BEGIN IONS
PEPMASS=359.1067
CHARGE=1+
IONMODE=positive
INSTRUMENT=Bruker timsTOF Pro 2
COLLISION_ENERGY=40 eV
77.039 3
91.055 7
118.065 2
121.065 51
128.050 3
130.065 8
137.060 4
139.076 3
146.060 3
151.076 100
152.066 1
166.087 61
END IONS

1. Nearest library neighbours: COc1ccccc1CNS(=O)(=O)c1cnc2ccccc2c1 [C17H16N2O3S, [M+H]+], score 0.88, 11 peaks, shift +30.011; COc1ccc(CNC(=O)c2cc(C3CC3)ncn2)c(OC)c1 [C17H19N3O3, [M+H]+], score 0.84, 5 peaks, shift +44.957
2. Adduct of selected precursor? [M+H]+
3. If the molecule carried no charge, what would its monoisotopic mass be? 358.0987
4. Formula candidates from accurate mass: C18H18N2O4S (+1.9 ppm), C10H19F5N2O4S (+2.4 ppm), C15H16F6O3 (-2.6 ppm), C8H20Cl2N10S (+6.7 ppm); 118 CHNOPSFCl formulas within 10 ppm
5. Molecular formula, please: C18H18N2O4S
6. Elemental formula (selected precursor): C18H19N2O4S+
7. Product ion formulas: 166.087 C9H12NO2+, 151.076 C9H11O2+, 121.065 C8H9O+
8. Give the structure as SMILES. COc1ccc(CNS(=O)(=O)c2cnc3ccccc3c2)c(OC)c1
